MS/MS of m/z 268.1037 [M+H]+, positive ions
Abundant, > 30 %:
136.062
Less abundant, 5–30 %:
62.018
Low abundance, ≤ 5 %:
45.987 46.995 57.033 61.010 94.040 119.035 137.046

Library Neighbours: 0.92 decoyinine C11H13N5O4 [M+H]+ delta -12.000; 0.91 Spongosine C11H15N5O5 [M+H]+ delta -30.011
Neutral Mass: 267.0968
Formula: C10H13N5O4
Fragments: 136.062 C5H6N5+; 119.035 C5H3N4+
Diagnostic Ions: 136.062 = protonated adenine
Smiles: Nc1ncnc2c1ncn2C1OC(CO)C(O)C1O
Reported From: Crocus sativus, Ophiocordyceps sinensis, Panax ginseng, Isatis tinctoria, among others
Instrument: Orbitrap ID-X
Collision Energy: 60% (normalized)
